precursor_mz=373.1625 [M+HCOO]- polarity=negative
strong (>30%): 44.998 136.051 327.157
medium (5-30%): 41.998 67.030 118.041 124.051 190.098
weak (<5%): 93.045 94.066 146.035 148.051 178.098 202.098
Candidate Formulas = C13H24ClF3N4 (+0.4 ppm), C21H22F2O (+1.3 ppm), C16H20N6O2 (-1.5 ppm), C18H23F3O2 (-2.2 ppm), C13H26F2N2O3S (+3.3 ppm); 22 CHNOPSFCl formulas within 5 ppm
Formula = C16H20N6O2
Fragments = 327.157 C16H19N6O2-; 136.051 C6H6N3O-; 67.030 C3H3N2-
Neutral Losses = CH2O2 (formic acid from the adduct) to 327.157
Smiles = n1(C2CCCN(c3ccncc3C(N)=O)C2)ccc(C(=O)NC)n1
Instrument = Orbitrap ID-X
Collision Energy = merged NCE 15/20/60
